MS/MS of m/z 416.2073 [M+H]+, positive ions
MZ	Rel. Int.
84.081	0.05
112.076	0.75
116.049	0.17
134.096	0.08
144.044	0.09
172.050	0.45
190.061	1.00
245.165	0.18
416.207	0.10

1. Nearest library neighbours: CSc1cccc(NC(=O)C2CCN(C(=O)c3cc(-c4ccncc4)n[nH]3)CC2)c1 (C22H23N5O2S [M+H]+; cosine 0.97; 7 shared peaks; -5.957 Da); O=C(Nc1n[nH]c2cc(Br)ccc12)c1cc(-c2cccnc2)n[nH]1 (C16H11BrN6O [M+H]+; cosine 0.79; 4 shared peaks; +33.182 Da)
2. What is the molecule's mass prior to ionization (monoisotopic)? 415.2008
3. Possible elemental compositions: C20H30FNO7 (-1.5 ppm), C24H25N5O2 (-1.9 ppm), C12H28F2N9O3P (-5.0 ppm); 47 CHNOPSFCl formulas within 5 ppm
4. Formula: C24H25N5O2
5. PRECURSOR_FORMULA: C24H26N5O2+
6. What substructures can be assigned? amide; benzene ring; pyridine; piperidine; pyrazole
7. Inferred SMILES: CC1Cc2ccccc2N1C(=O)C1CCN(C(=O)c2cc(-c3ccncc3)n[nH]2)CC1
8. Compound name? 2-METHYL-1-{1-[5-(PYRIDIN-4-YL)-1H-PYRAZOLE-3-CARBONYL]PIPERIDINE-4-CARBONYL}-2,3-DIHYDRO-1H-INDOLE
9. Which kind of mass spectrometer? Orbitrap ID-X
10. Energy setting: NCE 45%
